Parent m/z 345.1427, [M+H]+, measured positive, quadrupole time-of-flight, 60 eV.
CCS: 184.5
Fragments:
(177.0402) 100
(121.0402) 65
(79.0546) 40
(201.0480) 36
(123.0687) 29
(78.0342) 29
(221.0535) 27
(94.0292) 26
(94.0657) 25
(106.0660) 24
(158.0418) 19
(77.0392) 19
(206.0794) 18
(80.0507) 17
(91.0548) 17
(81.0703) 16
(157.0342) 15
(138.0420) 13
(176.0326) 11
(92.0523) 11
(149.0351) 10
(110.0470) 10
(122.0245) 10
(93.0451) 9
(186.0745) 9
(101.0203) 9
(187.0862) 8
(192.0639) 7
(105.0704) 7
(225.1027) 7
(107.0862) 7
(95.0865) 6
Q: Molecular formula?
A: C16H19F3N2O3
Q: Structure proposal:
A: O=C(NC1CCOC12CCCC2)c1ccnc(OCC(F)(F)F)c1
Q: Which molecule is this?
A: N-{1-oxaspiro[4.4]nonan-4-yl}-2-(2,2,2-trifluoroethoxy)pyridine-4-carboxamide
